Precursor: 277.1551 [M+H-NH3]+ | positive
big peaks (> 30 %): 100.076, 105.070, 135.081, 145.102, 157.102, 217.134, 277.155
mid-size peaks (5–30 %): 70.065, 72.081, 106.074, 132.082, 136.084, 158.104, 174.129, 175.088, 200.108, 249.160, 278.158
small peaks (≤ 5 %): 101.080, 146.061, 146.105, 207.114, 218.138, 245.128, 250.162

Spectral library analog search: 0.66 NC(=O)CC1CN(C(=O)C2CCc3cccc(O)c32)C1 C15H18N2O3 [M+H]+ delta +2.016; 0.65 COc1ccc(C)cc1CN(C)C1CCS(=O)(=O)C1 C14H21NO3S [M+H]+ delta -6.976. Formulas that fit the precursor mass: C15H23N3O3 (+1.5 ppm), C13H28NO4P (-4.2 ppm), C15H23F4N (-7.8 ppm); 13 CHNOPSFCl formulas within 10 ppm. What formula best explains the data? C15H23N3O3. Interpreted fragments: 249.160 C14H21N2O2+; 217.134 C13H17N2O+; 135.081 C9H11O+; 105.070 C8H9+; 100.076 C5H10NO+. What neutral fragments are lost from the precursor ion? CO (carbon monoxide) to 249.160. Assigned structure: COCc1cccc(CNC(=O)NCC(C)(C)C(N)=O)c1. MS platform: Bruker timsTOF Pro 2. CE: 20 eV. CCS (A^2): 162.4.
